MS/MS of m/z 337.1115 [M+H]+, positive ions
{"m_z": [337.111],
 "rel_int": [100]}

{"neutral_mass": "336.1045", "candidate_formulas": "C8H20ClF2N6O2P (+0.1 ppm), C18H16N4OS (-0.8 ppm), C10H18ClFN8S (-1.6 ppm), C9H22ClFN4O4S (+2.4 ppm); 38 CHNOPSFCl formulas within 5 ppm", "formula": "C18H16N4OS", "instrument": "Orbitrap ID-X", "collision_energy": "NCE 20%"}
